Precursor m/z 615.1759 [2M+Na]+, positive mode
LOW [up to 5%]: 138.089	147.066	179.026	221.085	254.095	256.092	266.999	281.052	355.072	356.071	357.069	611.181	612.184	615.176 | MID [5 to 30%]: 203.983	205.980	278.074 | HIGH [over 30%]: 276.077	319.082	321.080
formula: C14H17ClN2O3
smiles: O1c2c(Cl)cccc2C2CC1(C)N(CCOC)C(=O)N2
instrument: Bruker timsTOF Pro 2
collision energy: stepped 20/40/60 eV
ccs: 229.3
